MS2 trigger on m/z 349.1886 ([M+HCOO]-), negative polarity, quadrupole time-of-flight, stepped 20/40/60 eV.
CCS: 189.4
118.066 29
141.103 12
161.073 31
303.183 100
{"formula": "C16H24N4O2", "smiles": "CC(NC(=O)NC1CCCCC1)c1ccc(NC(N)=O)cc1", "name": "1-{1-[4-(carbamoylamino)phenyl]ethyl}-3-cyclohexylurea"}
